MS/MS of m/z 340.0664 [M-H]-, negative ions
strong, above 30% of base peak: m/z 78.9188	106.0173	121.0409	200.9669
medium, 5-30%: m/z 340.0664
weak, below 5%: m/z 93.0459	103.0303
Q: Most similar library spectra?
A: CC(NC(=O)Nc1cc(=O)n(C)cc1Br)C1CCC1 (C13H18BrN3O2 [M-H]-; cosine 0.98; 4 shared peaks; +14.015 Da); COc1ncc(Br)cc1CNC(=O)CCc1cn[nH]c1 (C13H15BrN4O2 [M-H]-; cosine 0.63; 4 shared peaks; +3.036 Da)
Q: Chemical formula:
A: C14H20BrN3O2
Q: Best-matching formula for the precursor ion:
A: C14H19BrN3O2-
Q: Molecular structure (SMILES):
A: CC(C)C1(CNC(=O)Nc2cc(=O)n(C)cc2Br)CC1
Q: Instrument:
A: Orbitrap ID-X, MSn scans merged into one pseudo-MS2
Q: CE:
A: stepped or merged NCE 20/30/40/60
